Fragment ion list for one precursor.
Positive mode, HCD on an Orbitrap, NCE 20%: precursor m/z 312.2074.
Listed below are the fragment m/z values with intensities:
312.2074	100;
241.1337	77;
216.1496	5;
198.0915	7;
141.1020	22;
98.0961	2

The [M+H]+ assignment implies a neutral mass of 312.2074 - 1.0073 = 311.2001 Da.
The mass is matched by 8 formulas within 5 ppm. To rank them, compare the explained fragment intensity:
C19H25N3O +1.2 ppm, 98%
C9H23F2N9O +2.4 ppm, 98%
C11H27ClFN7 +0.2 ppm, 74%
C16H26FN3O2 -2.5 ppm, 19%
C9H26FN9S -4.7 ppm, 4%
Tie-break: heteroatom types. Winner C19H25N3O (+1.2 ppm, RDBE 9); runner-up C9H23F2N9O needs more element kinds.
Explaining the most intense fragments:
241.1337 C15H17N2O+, loss of pyrrolidine (C4H9N)
216.1496 C13H18N3+, loss of C6H8O
198.0915 C13H12NO+, loss of C6H14N2
141.1020 C7H13N2O+, loss of C12H13N
Possible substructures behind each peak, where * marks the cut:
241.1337 *CCNC(=O)c1cc(-c2ccccc2)cn1CC
198.0915 *C(=O)c1cc(-c2ccccc2)cn1CC
141.1020 *C(=O)NCCN1CCCC1
Everything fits 1-ETHYL-4-PHENYL-N-[2-(PYRROLIDIN-1-YL)ETHYL]-1H-PYRROLE-2-CARBOXAMIDE, C19H25N3O, SMILES CCn1cc(-c2ccccc2)cc1C(=O)NCCN1CCCC1.
